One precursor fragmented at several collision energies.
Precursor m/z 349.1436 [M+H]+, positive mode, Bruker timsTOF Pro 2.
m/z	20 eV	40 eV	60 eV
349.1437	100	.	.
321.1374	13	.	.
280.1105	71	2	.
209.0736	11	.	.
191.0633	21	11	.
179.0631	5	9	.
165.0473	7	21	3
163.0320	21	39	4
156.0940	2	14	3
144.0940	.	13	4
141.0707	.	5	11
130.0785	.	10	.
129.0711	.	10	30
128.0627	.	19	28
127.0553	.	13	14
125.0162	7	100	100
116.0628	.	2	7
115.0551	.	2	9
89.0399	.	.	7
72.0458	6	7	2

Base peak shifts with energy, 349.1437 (C17H22ClN4O2+) first, then 125.0162 (C7H6Cl+) at the top of the ramp.
Major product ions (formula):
280.1105 C15H19ClNO2+, 209.0736 C12H14ClO+, 191.0633 C12H12Cl+, 165.0473 C10H10Cl+, 163.0320 C10H8Cl+, 156.0940 C12H12+, 144.0940 C11H12+, 141.0707 C11H9+
Give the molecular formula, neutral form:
C17H21ClN4O2
Proper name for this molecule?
N-{[4-(3-chlorophenyl)oxan-4-yl]methyl}-3-(1H-1,2,3-triazol-1-yl)propanamide
Canonical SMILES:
O=C(CCn1ccnn1)NCC1(c2cccc(Cl)c2)CCOCC1
